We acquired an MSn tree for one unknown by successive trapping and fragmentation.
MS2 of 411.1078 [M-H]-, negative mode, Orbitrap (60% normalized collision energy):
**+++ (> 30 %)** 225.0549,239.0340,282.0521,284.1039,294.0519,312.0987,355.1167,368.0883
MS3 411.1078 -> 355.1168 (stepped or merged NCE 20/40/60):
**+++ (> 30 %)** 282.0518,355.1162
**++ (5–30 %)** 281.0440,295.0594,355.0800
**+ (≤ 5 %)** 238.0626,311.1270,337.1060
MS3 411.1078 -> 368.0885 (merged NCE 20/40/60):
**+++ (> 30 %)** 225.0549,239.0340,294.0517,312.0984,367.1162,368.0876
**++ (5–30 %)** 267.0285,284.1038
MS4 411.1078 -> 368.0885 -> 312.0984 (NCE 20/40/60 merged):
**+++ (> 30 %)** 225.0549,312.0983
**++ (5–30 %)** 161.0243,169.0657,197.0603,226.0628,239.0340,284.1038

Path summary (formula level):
C22H19O8- -(C2O2)-> C20H19O6-
C22H19O8- -(C2H3O)-> C20H16O7- -(C2O2)-> C18H16O5-
Formula	C22H20O8
Class	Benzopyrans / 1-benzopyrans
Np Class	Polyketides / Xanthones
Smiles	CC(C)(O)CCc1ccc(O)c2c(=O)c3c(O)c4c(cc3oc12)OC1OC=CC41O
Name	Austocystin D
